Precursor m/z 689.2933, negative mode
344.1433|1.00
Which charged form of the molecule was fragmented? [2M-H]-
Anyone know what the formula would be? C18H23N3O2S
Calculate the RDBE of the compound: 9
Instrument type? Bruker timsTOF Pro 2
Which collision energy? 60 eV
Collision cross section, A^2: 267.6
